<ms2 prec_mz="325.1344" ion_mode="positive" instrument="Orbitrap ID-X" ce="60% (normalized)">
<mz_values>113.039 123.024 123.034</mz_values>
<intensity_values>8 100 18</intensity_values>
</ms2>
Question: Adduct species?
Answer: [M+H]+
Question: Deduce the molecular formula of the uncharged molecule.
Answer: C19H17FN2O2
Question: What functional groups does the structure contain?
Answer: amide; benzene ring; piperidine; aryl fluoride
Question: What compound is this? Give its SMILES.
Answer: O=C(c1ccc(F)cc1)N1CCC(c2nc3ccccc3o2)CC1
